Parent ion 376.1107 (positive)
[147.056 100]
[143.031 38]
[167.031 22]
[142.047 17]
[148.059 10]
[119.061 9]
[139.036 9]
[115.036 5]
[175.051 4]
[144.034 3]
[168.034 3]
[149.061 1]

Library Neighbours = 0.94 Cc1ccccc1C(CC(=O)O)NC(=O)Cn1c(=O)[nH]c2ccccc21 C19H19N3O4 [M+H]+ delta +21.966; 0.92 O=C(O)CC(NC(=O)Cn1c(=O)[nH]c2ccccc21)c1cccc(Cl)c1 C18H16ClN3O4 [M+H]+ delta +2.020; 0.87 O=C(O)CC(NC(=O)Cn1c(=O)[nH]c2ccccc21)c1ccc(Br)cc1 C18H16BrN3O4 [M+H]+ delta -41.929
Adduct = [M+H]+
Formula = C18H15F2N3O4
Groups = carboxylic acid; amide; benzene ring; imidazole; aryl fluoride
Smiles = O=C(O)CC(NC(=O)Cn1c(=O)[nH]c2ccccc21)c1ccc(F)cc1F
Instrument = Bruker timsTOF Pro 2
Collision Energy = 40 eV
Ccs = 185.7
